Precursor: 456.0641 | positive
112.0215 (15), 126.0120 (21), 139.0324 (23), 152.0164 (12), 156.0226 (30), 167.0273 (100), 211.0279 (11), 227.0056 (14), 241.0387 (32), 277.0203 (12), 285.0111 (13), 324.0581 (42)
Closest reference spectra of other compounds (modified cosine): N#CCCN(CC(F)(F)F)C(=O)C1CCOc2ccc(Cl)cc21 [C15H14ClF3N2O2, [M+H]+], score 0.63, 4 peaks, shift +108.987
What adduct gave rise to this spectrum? [M+H]+
Formulas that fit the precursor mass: C19H19ClF5NS2 (+0.1 ppm), C16H17N5O7S2 (-0.3 ppm), C12H17Cl2FN9O3P (+3.3 ppm); 175 CHNOPSFCl formulas within 5 ppm
What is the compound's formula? C16H17N5O7S2
Compound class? Beta lactams
Pathway/superclass/class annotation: Amino acids and Peptides / β-lactams / Cephalosporins
Which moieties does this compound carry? carboxylic acid, ester, amide, lactam, thioether, thiazole
What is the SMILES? CON=C(C(=O)NC1C(=O)N2C(C(=O)O)=C(COC(C)=O)CSC12)c1csc(N)n1
Chemical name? cefotaxime
MS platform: Orbitrap ID-X
CE: 20% (normalized)
